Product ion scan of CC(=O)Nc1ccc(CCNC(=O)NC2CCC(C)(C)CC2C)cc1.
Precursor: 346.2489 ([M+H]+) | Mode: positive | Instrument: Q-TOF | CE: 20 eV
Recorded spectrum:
125.1327 51 C9H17+
142.1595 191 C9H20N+
162.0920 97 C10H12NO+
179.1186 161 C10H15N2O+
205.0978 999 C11H13N2O2+
222.1244 646 C11H16N3O2+
346.2496 458 C20H32N3O2+
